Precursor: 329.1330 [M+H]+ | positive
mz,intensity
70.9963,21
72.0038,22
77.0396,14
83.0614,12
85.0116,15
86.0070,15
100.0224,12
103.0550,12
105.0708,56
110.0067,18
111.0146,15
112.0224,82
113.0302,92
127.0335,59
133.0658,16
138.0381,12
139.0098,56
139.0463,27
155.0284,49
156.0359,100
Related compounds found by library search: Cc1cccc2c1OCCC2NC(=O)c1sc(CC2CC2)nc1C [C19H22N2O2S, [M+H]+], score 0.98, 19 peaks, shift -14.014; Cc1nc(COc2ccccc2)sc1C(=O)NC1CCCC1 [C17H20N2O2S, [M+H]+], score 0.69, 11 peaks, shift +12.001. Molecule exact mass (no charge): 328.1245. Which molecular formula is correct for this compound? C18H20N2O2S. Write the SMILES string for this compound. Cc1nc(CC2CC2)sc1C(=O)NC1CCOc2ccccc21. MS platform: Bruker timsTOF Pro 2. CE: 60 eV. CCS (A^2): 185.4.
